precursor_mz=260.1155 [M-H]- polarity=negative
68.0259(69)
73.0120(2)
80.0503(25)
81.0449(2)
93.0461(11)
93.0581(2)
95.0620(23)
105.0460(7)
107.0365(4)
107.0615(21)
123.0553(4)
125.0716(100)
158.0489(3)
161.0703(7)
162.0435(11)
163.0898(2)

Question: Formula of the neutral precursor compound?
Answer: C12H15N5O2
Question: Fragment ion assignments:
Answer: 125.0716 C6H9N2O-; 107.0615 C6H7N2-; 95.0620 C5H7N2-; 80.0503 C5H6N-; 68.0259 C2H2N3-
Question: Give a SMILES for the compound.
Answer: Cc1cc[nH]c1C(=O)NC1COCC1n1ccnn1
Question: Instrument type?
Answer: Bruker timsTOF Pro 2
Question: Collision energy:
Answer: 40 eV
Question: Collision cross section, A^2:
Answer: 158.5
